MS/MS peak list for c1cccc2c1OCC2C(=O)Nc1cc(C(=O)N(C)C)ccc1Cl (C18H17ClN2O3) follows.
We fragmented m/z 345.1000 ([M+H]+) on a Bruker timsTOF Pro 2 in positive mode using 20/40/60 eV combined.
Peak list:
{345.1004, 100} "C18H18ClN2O3+"
{300.0426, 70} "C16H11ClNO3+"
{91.0546, 64} "C7H7+"
{119.0495, 51} "C8H7O+"
{146.0244, 26} "C8H4NO2+"
{264.0661, 15} "C16H10NO3+"
{199.0635, 13} "C9H12ClN2O+"
{154.0058, 10} "C7H5ClNO+"
{72.0449, 9} "C3H6NO+"
{90.0343, 6} "C6H4N+"
{118.0292, 5} "C7H4NO+"
{126.0110, 5} "C6H5ClN+"
{182.0005, 5} "C8H5ClNO2+"
{179.9861, 4} "C8H3ClNO2+"
{209.0837, 3} "C11H14ClN2+"
{136.9791, 3} "C7H2ClO+"
{147.0318, 3}
{309.1236, 3} "C18H17N2O3+"
{191.0790, 2}
{180.0812, 2}
CCS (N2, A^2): 182.7
